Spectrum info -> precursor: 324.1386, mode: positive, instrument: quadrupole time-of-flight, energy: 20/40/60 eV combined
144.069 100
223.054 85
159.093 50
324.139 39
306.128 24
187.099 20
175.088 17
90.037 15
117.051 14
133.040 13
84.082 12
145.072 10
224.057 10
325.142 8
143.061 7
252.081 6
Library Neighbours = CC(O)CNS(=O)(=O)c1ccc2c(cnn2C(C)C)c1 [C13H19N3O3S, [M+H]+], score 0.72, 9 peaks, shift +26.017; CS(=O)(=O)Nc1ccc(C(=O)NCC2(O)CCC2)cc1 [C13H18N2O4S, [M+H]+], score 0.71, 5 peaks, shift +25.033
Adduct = [M+H]+
Formula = C15H21N3O3S
Fragments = 306.128 C15H20N3O2S+; 252.081 C11H14N3O2S+; 223.054 C10H11N2O2S+; 159.093 C10H11N2+; 144.069 C9H8N2+; 143.061 C9H7N2+; 90.037 C3H8NS+; 84.082 C5H10N+
Neutral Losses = H2O (water) to 306.128
Diagnostic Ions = 84.082 = tetrahydropyridinium (piperidine type)
Rdbe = 7
Smiles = CC(C)n1ncc2cc(S(=O)(=O)N3CCC(O)CC3)ccc21
